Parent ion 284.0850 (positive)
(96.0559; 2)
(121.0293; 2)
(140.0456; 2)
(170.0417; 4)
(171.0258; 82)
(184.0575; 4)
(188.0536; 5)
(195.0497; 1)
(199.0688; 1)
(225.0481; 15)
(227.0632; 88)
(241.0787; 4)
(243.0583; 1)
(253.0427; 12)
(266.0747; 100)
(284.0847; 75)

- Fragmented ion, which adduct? [M+H]+
- Neutral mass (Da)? 283.0768
- What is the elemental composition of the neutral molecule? C12H11F2N3O3
- Main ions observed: 266.0747 C12H10F2N3O2+, 227.0632 C10H9F2N2O2+, 225.0481 C10H7F2N2O2+
- Substance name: 2-{5-[4-(difluoromethoxy)phenyl]-1,2,4-oxadiazol-3-yl}-N-methylacetamide
- Write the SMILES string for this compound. CNC(=O)Cc1noc(-c2ccc(OC(F)F)cc2)n1
- MS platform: Bruker timsTOF Pro 2
- Collision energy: 20 eV
- CCS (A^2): 160.6
